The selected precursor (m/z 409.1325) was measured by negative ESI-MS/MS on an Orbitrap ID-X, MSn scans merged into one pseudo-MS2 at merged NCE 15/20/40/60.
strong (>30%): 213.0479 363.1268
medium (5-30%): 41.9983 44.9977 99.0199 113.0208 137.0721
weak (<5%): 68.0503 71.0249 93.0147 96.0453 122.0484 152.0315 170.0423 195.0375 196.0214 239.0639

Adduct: [M+HCOO]-
Formula: C17H18F2N4O3
Neutral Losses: CH2O2 (formic acid from the adduct) to 363.1268
Rdbe: 10
Smiles: c1cc(F)c(F)cc1C(=O)NCC(=O)N1CCCC(c2nc(C)no2)C1
